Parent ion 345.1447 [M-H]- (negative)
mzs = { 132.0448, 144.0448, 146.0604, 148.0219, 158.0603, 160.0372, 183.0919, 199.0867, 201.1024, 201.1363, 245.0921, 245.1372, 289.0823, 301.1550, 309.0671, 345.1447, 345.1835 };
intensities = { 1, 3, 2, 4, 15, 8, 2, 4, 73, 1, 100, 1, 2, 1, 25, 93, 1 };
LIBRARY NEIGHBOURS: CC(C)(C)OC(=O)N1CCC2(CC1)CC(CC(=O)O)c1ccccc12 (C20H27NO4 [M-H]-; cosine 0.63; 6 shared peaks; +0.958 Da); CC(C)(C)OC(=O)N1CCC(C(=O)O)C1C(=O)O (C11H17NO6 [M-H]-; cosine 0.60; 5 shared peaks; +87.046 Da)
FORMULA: C18H22N2O5
FRAGMENTS: 245.0921 C13H13N2O3-; 201.1024 C12H13N2O-; 199.0867 C12H11N2O-; 158.0603 C10H8NO-
SMILES: CC(C)(C)OC(=O)N1CCC2(CC1)C(=O)Nc1ccc(C(=O)O)cc12
INSTRUMENT: Orbitrap ID-X
COLLISION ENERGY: merged NCE 20/45/60
